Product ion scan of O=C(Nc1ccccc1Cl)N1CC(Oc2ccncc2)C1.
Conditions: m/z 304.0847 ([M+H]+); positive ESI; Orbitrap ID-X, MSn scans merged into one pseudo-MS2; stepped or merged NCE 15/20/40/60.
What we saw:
INTENSE (> 30 %)	56.0493, 96.0443, 209.0477
MODERATE (5–30 %)	68.0494, 126.0103, 304.0852
FAINT (≤ 5 %)	41.0386, 98.9995
